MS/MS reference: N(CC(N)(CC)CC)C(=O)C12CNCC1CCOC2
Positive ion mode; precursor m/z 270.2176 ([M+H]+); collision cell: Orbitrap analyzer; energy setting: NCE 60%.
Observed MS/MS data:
154.0862 / 0.15 (C8H12NO2+)
126.0911 / 0.62 (C7H12NO+)
125.0595 / 0.35 (C7H9O2+)
108.0805 / 0.16 (C7H10N+)
100.1118 / 0.11 (C6H14N+)
97.0645 / 1.00 (C6H9O+)
96.0805 / 0.10 (C6H10N+)
95.0489 / 0.12 (C6H7O+)
94.0649 / 0.15 (C6H8N+)
82.0648 / 0.80 (C5H8N+)
81.0696 / 0.19 (C6H9+)
79.0539 / 0.38 (C6H7+)
70.0648 / 0.08 (C4H8N+)
69.0696 / 0.18 (C5H9+)
68.0492 / 0.29 (C4H6N+)
67.0539 / 0.42 (C5H7+)
58.0649 / 0.10 (C3H8N+)
55.0540 / 0.39 (C4H7+)
44.0493 / 0.10 (C2H6N+)
43.0177 / 0.11 (C2H3O+)
